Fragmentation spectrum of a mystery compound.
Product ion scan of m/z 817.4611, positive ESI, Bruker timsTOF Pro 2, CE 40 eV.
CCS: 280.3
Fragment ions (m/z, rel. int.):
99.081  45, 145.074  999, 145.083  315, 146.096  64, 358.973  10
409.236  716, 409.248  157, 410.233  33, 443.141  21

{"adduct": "[2M+H]+", "formula": "C22H28N6O2", "smiles": "c1nc2cc(C)ccn2c1CN1CCCC(n2ncc(N3CCC(O)C3)cc2=O)C1"}
